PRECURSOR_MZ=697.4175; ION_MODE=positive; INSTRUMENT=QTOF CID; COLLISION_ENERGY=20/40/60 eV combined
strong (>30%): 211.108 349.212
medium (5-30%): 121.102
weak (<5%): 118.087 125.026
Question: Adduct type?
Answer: [2M+H]+
Question: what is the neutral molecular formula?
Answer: C19H28N2O4
Question: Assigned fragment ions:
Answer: 349.212 C19H29N2O4+, 211.108 C10H15N2O3+, 121.102 C9H13+
Question: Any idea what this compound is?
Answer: 2-{[4-(3-cyclohexylpropanoyl)piperazin-1-yl]methyl}-5-hydroxy-4H-pyran-4-one
Question: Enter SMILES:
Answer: O=C(CCC1CCCCC1)N1CCN(Cc2cc(=O)c(O)co2)CC1
